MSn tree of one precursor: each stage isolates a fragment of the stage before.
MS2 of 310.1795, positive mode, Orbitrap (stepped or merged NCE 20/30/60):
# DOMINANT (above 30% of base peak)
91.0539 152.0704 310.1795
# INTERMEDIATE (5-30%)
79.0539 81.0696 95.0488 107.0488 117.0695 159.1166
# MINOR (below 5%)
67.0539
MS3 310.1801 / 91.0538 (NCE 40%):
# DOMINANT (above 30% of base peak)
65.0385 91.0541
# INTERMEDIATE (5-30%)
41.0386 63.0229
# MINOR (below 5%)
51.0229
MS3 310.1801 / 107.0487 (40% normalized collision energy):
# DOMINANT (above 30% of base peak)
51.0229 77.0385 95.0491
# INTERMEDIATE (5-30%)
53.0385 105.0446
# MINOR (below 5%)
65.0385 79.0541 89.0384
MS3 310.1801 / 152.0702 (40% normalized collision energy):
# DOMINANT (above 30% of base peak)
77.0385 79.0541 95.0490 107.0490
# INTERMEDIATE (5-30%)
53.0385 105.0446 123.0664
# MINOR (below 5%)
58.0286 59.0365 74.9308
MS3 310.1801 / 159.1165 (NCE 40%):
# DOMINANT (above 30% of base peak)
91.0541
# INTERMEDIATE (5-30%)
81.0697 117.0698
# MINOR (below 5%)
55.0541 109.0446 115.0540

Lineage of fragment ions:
C20H24NO2+, minus C13H17NO2 gives C7H7+
C20H24NO2+, minus C13H17NO gives C7H7O+
C20H24NO2+, minus C12H14 gives C8H10NO2+
C20H24NO2+, minus C8H9NO2 gives C12H15+
1. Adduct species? [M+H]+
2. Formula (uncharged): C20H23NO2
3. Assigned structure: O=C(COc1ccccc1)NCC1(c2ccccc2)CCCC1
